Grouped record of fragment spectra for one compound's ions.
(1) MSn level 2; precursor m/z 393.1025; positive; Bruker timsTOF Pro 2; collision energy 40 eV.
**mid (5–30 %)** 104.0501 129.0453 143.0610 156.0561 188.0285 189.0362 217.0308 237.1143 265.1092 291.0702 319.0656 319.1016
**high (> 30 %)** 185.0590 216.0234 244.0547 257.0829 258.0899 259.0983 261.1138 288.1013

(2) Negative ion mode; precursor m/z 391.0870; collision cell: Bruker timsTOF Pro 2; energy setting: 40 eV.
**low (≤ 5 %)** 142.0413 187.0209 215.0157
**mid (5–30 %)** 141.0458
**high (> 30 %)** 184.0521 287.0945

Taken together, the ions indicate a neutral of 392.0952 from 393.1025 as [M+H]+; 392.0943 from 391.0870 as [M-H]-.
What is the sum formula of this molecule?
C20H16N4O3S
Main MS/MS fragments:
from the [M+H]+ precursor, 319.1016 C18H15N4S+, 291.0702 C16H11N4S+, 261.1138 C16H13N4+, 259.0983 C16H11N4+, 257.0829 C16H9N4+
Structure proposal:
CC(SCc1nc2ccccc2c2nc(=O)c(-c3ccccc3)nn12)C(=O)O
